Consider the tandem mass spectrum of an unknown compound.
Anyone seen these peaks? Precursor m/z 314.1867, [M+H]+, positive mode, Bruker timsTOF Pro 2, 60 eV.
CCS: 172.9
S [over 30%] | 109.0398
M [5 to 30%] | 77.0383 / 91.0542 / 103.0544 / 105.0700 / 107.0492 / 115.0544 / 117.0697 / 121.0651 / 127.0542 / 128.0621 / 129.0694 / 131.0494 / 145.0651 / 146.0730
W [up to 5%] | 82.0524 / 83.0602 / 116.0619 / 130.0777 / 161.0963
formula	C18H23N3O2
smiles	CCn1nc(C)cc1C(=O)N1CCCC1c1ccc(OC)cc1
